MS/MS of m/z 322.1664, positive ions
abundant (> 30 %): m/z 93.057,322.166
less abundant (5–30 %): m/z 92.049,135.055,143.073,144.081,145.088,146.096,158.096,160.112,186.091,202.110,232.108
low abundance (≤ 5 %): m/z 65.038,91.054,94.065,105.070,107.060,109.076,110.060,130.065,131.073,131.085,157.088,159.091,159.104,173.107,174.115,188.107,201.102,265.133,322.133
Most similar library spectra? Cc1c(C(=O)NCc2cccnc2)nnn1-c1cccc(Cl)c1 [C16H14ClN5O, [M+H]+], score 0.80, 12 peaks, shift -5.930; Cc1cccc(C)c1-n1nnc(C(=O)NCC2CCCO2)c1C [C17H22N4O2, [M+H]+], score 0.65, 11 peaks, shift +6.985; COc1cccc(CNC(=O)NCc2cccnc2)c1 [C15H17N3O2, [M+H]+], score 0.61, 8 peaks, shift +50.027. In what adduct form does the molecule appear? [M+H]+. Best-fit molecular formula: C18H19N5O. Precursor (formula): C18H20N5O+. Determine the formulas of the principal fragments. 135.055 C7H7N2O+; 105.070 C8H9+; 93.057 C6H7N+; 92.049 C6H6N+. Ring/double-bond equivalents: 12. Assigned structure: Cc1ccc(-n2nnc(C(=O)NCc3cccnc3)c2C)c(C)c1. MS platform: Orbitrap ID-X. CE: merged NCE 20/30/60.
